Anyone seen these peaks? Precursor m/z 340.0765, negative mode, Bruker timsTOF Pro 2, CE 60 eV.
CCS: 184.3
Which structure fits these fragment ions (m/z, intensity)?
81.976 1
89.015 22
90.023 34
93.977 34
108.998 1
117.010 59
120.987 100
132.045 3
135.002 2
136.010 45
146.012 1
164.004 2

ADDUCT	[M-H]-
FORMULA	C17H15N3O3S
SMILES	c12cc(OC)ccc1N(C(=O)c1cc(C#N)c(SC)[nH]c1=O)CC2
NAME	5-(5-methoxy-2,3-dihydro-1H-indole-1-carbonyl)-2-(methylsulfanyl)-6-oxo-1,6-dihydropyridine-3-carbonitrile
